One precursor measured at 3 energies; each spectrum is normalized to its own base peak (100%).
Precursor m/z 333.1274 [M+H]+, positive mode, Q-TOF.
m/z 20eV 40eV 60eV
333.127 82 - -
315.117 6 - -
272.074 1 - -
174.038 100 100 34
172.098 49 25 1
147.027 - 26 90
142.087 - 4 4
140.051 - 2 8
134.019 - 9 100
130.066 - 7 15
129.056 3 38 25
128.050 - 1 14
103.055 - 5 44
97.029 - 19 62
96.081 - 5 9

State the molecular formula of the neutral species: C17H20N2O3S. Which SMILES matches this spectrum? COCC1(C(=O)O)CCN(Cc2ncc(-c3ccccc3)s2)C1.
